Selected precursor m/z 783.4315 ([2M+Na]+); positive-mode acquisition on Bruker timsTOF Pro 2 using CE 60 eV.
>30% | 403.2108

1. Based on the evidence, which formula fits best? C22H28N4O2
